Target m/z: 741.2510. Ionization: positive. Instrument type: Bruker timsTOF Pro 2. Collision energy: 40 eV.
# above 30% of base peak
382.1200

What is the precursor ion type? [2M+Na]+. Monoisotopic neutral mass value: 359.1304. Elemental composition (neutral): C18H21N3O3S.
